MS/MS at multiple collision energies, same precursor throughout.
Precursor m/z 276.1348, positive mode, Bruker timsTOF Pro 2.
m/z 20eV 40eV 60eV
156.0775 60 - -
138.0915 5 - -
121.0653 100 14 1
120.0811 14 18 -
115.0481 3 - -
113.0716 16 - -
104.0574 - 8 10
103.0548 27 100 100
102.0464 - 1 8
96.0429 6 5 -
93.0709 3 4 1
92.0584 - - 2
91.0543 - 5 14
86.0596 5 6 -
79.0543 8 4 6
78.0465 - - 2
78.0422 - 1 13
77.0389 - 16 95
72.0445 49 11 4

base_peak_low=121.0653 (C8H9O+); base_peak_high=103.0548 (C8H7+)
ADDUCT: [M+H]+
FRAGMENTS: 156.0775 C6H10N3O2+, 121.0653 C8H9O+, 120.0811 C8H10N+, 113.0716 C5H9N2O+, 103.0548 C8H7+, 91.0543 C7H7+, 77.0389 C6H5+, 72.0445 C3H6NO+
FORMULA: C14H17N3O3
SMILES: Cc1noc(C)c1NC(=O)NC(CO)c1ccccc1
NAME: 3-(3,5-dimethyl-1,2-oxazol-4-yl)-1-[(1S)-2-hydroxy-1-phenylethyl]urea
